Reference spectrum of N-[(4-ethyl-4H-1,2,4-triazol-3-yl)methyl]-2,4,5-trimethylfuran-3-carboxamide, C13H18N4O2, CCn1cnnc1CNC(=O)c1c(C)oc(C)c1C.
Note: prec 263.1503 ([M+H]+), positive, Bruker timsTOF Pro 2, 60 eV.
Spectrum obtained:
65.040 | 8.7
67.055 | 100.0
77.040 | 4.1
79.055 | 34.3
81.070 | 10.4
95.049 | 39.8
109.066 | 49.5
137.061 | 75.0
